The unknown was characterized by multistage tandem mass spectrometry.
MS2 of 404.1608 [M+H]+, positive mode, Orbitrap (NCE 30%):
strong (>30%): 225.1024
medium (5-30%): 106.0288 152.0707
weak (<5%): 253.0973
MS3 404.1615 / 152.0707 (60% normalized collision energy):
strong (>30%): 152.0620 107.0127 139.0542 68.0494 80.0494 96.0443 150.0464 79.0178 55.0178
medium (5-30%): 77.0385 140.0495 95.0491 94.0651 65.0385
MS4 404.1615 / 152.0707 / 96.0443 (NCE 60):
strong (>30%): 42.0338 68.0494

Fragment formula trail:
C23H22N3O4+, minus C15H12N2O2 gives C8H10NO2+, minus C3H4O gives C5H6NO+
Q: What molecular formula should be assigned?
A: C23H21N3O4
Q: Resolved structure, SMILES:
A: c1ncccc1C(=O)NC(Cc1ccccc1)C(=O)Nc1ccc2c(c1)OCCO2
